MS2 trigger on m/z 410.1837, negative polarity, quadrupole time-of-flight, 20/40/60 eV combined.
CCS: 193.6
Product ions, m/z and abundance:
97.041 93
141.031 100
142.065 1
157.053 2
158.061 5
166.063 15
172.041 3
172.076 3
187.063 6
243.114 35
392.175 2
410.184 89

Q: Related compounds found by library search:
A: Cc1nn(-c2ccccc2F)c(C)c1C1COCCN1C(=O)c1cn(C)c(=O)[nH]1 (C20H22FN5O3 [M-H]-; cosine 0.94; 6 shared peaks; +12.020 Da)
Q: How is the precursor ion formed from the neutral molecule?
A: [M-H]-
Q: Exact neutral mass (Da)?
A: 411.1907
Q: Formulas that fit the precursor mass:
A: C21H25N5O4 (+0.8 ppm), C23H32Cl2FN (+3.4 ppm), C14H30FN7O2S2 (+5.7 ppm), C11H26ClF4N9O (+6.0 ppm), C17H29N7OS2 (+8.5 ppm); 90 CHNOPSFCl formulas within 10 ppm
Q: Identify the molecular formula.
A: C21H25N5O4
Q: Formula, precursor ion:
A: C21H24N5O4-
Q: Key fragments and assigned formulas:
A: 243.114 C14H15N2O2-; 166.063 C7H8N3O2-; 97.041 C4H5N2O-
Q: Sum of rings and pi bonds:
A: 12
Q: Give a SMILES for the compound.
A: COc1cccc(-n2nc(C)c(C3COCCN3C(=O)c3cn(C)c(=O)[nH]3)c2C)c1
